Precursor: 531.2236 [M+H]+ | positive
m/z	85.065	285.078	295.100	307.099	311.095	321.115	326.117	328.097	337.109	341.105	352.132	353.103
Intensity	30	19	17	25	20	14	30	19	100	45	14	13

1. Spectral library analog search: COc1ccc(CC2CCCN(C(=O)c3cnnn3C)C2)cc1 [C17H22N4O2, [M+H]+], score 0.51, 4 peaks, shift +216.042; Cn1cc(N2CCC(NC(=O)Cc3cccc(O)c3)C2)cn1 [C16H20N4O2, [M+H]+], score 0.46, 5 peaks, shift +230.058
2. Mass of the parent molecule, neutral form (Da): 530.2152
3. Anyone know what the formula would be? C28H34O10
4. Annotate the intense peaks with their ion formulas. 352.132 C21H20O5+; 328.097 C18H16O6+; 326.117 C19H18O5+; 85.065 C5H9O+
5. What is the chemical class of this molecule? Phenylpropanoids and polyketides / Tannins
6. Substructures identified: lactone; alcohol; methoxy; benzene ring
7. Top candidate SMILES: COc1cc2c(c(OC)c1OC)-c1c3cc4c(c1OCC(C)C(C)(O)C(=O)OC2C(C)(O)C(C)C3)OCO4
8. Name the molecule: Gomisin D
9. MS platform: Orbitrap ID-X
10. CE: 60% (normalized)
